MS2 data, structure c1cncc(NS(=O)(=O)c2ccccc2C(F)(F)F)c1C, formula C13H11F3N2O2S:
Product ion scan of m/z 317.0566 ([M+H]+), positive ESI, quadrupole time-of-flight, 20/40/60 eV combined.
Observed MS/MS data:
79.0421(5) "C5H5N+" / 80.0500(27) "C5H6N+" / 107.0609(13) "C6H7N2+" / 108.0687(100) "C6H8N2+" / 213.0828(7) / 297.0506(4) "C13H11F2N2O2S+" / 317.0576(79) "C13H12F3N2O2S+"
Ion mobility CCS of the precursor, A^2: 162.2
